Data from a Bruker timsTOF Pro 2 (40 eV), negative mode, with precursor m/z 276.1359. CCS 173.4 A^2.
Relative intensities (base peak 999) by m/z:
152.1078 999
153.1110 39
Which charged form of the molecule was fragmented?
[M-H]-
What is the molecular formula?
C14H19N3O3
Anyone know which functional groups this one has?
carboxylic acid; amide; pyrazole
In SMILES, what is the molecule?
n1(CC(=O)O)ccc(NC(=O)CC2CC3CCC2C3)n1
